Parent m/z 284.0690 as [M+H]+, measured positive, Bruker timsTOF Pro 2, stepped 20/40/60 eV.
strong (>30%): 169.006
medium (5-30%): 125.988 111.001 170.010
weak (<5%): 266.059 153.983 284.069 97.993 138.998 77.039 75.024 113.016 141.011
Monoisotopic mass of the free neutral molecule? 283.0611
Which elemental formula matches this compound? C13H14ClNO4
Please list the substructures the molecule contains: carboxylic acid; amide; methoxy; benzene ring; aryl chloride
Structure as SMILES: COc1cc(Cl)ccc1C(=O)NC1CC(C(=O)O)C1
